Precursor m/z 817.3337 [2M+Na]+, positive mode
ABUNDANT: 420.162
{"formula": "C18H22F3N5O2", "precursor_ion": "C36H44F6N10NaO4+", "instrument": "Bruker timsTOF Pro 2", "collision_energy": "20 eV", "ccs": "282.4"}
